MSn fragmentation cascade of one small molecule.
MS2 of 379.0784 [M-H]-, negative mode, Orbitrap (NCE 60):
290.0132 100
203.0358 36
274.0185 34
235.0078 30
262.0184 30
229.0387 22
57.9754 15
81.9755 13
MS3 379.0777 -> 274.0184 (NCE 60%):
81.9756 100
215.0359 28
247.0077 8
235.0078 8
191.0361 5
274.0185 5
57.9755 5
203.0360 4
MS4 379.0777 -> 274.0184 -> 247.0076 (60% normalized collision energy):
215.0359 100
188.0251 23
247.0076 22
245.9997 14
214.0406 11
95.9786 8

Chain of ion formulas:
C18H12FN6OS- -(C4H8FNO)-> C14H4N5S- -(CHN)-> C13H3N4S-
formula: C18H13FN6OS
class: Aminothiophenes
smiles: C1COCCN1c1sc(-c2ncn[nH]2)c(-c2ccc(C#N)cc2F)c1C#N
